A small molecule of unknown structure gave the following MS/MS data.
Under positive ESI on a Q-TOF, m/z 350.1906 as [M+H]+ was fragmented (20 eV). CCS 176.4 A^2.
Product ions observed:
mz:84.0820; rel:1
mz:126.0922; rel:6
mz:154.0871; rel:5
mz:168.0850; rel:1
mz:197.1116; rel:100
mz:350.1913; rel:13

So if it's [M+H]+, the molecule itself is 350.1906 - 1.0073 = 349.1833 Da.
Elemental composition C18H27N3O2S (+2.7 ppm, RDBE 7), picked from 38 formulas within 10 ppm.
Fragment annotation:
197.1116 C10H17N2S+, loss of C8H11NO2
154.0871 C8H12NO2+, loss of C10H16N2S
126.0922 C7H12NO+, loss of C11H16N2OS
Structural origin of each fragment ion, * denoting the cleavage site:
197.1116 *N1CCCC(c2nc(C)c(C)s2)C1
154.0871 *C(=O)C1(NC(C)=O)CCCC1
126.0922 *C1(NC(C)=O)CCCC1
Match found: C18H27N3O2S / CC(=O)NC1(C(=O)N2CCCC(c3nc(C)c(C)s3)C2)CCCC1
